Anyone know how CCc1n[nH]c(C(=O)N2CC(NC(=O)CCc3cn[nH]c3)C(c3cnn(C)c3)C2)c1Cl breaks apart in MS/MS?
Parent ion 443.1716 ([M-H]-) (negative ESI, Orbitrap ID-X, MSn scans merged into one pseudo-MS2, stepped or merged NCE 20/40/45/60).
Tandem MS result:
41.0031 3 C2HO-
41.9983 12 CNO-
58.0296 19 C2H4NO-
73.9801 7
83.0247 2
93.0456 2 C5H5N2-
113.9991 27 C4H3ClN2-
129.0225 100 C5H6ClN2-
138.0671 19 C6H8N3O-
304.0969 31 C14H15ClN5O-
321.1235 45 C14H18ClN6O-
443.1718 49 C20H24ClN8O2-
